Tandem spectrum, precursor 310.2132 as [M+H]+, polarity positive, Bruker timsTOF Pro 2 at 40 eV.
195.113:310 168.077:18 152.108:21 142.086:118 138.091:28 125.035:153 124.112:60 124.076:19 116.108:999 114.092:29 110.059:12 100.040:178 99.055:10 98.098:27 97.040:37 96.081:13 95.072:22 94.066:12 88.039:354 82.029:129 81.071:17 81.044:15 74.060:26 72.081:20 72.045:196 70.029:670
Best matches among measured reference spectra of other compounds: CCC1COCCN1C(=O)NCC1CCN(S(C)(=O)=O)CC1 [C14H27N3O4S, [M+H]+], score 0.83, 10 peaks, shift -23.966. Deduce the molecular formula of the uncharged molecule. C16H27N3O3. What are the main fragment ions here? 116.108 C6H14NO+; 88.039 C3H6NO2+; 70.029 C3H4NO+. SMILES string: CCC(CC)c1cc(CNC(=O)N2CCOCC2CC)on1.
